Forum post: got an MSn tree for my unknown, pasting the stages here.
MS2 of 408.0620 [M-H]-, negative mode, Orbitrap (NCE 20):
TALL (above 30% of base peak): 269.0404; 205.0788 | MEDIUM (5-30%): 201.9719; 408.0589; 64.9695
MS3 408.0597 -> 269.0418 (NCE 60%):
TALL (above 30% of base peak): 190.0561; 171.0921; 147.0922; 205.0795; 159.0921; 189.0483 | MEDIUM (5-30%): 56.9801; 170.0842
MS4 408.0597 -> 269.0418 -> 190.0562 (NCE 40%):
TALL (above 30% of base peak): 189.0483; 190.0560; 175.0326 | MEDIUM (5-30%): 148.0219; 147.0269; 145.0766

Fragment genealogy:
C18H19ClN3O2S2- -(C7H6ClN)-> C11H13N2O2S2- -(CH3O2S)-> C10H10N2S-
Formula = C18H20ClN3O2S2
Smiles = Cc1[nH]nc(-c2c(C)sc(C)c2S(=O)(=O)NCc2ccc(Cl)cc2)c1C
Name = N-[(4-CHLOROPHENYL)METHYL]-4-(3,4-DIMETHYL-1H-PYRAZOL-5-YL)-2,5-DIMETHYLTHIOPHENE-3-SULFONAMIDE
